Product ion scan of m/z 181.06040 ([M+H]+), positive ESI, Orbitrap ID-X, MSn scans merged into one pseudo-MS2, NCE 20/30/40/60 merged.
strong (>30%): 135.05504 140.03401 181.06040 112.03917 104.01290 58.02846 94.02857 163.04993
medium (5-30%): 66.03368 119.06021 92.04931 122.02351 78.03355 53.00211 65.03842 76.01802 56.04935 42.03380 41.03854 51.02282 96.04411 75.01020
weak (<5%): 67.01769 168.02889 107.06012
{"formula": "C8H8N2O3", "smiles": "CNC(=O)c1cccc(C(=O)O)n1"}
